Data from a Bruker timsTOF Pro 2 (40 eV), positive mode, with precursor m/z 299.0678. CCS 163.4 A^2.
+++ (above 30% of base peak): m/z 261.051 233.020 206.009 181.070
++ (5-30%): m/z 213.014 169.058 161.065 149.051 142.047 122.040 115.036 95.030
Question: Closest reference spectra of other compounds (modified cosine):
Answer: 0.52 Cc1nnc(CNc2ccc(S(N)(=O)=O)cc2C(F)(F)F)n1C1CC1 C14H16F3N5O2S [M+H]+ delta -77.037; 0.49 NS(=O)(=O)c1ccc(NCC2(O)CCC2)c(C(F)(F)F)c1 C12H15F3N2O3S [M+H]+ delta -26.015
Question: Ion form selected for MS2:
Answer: [M+H]+
Question: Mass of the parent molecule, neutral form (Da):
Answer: 298.0599
Question: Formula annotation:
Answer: C10H13F3N2O3S
Question: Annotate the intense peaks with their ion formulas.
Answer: 261.051 C10H11F2N2O2S+, 142.047 C7H6F2N+
Question: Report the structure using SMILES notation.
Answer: CC(O)CNc1ccc(S(N)(=O)=O)cc1C(F)(F)F
